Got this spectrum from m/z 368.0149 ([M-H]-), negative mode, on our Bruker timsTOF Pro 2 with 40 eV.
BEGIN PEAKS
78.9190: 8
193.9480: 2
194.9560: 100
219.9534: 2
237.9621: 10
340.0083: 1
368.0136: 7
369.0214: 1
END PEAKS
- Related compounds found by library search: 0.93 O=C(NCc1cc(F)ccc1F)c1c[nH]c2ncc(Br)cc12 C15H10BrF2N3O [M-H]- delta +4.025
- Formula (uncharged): C16H12BrN5O
- Fragment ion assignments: 237.9621 C8H5BrN3O-, 194.9560 C7H4BrN2-, 78.9190 Br-
- How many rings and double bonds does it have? 13
- Can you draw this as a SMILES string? O=C(NCc1ccc2c[nH]nc2c1)c1c[nH]c2ncc(Br)cc12
